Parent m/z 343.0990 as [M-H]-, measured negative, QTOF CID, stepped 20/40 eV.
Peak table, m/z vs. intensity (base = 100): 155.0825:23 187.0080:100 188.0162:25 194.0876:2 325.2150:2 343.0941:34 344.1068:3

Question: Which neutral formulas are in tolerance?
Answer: C19H17FO5 (+0.8 ppm), C16H22Cl2N2O2 (+1.3 ppm), C15H13FN6O3 (+8.6 ppm); 93 CHNOPSFCl formulas within 10 ppm
Question: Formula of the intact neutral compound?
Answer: C16H22Cl2N2O2
Question: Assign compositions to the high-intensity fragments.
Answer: 187.0080 C9H9Cl2-, 155.0825 C7H11N2O2-
Question: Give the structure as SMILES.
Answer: CC(C)(CNC(=O)N1CCCC(O)C1)c1ccc(Cl)c(Cl)c1
Question: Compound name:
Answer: N-[2-(3,4-dichlorophenyl)-2-methylpropyl]-3-hydroxypiperidine-1-carboxamide
